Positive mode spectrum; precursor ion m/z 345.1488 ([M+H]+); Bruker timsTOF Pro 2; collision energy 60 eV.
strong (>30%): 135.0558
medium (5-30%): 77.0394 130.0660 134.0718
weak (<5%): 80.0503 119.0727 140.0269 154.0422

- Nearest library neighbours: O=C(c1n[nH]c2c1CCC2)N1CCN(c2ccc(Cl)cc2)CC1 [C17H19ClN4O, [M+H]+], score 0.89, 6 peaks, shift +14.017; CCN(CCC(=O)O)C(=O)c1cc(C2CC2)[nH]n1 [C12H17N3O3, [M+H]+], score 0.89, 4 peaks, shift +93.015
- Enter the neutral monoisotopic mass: 344.1404
- Formula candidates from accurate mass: C15H21F5O3 (+1.3 ppm), C18H21ClN4O (+3.3 ppm), C16H17FN6O2 (+5.3 ppm), C11H18ClFN10 (+7.8 ppm); 71 CHNOPSFCl formulas within 10 ppm
- Candidate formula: C18H21ClN4O
- Characteristic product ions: 77.0394 = phenyl
- Known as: 1-(2-chlorophenyl)-4-{1H,4H,5H,6H-cyclopenta[c]pyrazole-3-carbonyl}-1,4-diazepane
- Structure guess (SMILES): O=C(c1n[nH]c2c1CCC2)N1CCCN(c2ccccc2Cl)CC1
